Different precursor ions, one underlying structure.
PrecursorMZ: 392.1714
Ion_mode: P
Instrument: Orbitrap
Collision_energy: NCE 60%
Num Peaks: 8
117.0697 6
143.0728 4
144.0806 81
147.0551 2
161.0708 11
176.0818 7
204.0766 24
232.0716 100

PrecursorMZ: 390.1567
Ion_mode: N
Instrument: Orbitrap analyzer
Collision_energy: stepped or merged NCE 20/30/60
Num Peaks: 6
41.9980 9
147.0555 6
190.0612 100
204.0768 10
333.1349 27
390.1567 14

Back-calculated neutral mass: 391.1641 from 392.1714 as [M+H]+; 391.1640 from 390.1567 as [M-H]-.
1. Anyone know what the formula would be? C21H21N5O3
2. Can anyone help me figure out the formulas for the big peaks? from the [M+H]+ precursor, 232.0716 C11H10N3O3+, 204.0766 C10H10N3O2+, 176.0818 C9H10N3O+, 144.0806 C10H10N+, 143.0728 C10H9N+
3. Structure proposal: c1[nH]c2ccccc2c1CCNC(=O)c1cc(C)nc2c1c(=O)n(C)c(=O)n2C
4. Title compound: N-[2-(1H-INDOL-3-YL)ETHYL]-1,3,7-TRIMETHYL-2,4-DIOXO-1H,2H,3H,4H-PYRIDO[2,3-D]PYRIMIDINE-5-CARBOXAMIDE
